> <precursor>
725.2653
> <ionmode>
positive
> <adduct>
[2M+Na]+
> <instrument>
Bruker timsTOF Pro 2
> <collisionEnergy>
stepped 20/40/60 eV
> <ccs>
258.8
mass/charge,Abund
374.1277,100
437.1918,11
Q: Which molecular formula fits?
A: C20H18FN3O2
Q: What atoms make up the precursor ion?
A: C40H36F2N6NaO4+
Q: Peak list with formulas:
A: 374.1277 C20H18FN3NaO2+
Q: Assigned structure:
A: Cc1noc(-c2ccccc2)c1C(=O)N1CCN(C)c2ccc(F)cc21
